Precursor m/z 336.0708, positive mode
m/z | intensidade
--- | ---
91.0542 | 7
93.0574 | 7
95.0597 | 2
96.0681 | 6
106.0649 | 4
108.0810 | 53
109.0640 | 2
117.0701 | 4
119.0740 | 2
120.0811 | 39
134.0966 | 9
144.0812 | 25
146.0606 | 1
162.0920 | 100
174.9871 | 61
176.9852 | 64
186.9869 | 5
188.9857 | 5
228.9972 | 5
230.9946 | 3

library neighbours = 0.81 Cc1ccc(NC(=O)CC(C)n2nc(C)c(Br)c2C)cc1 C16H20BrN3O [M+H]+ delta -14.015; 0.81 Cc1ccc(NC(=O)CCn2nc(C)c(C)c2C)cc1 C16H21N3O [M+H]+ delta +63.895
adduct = [M+H]+
formula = C15H18BrN3O
name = 3-(4-bromo-3,5-dimethyl-1H-pyrazol-1-yl)-N-(4-methylphenyl)propanamide
smiles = Cc1ccc(NC(=O)CCn2nc(C)c(Br)c2C)cc1
instrument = Bruker timsTOF Pro 2
collision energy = 40 eV
ccs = 173.6
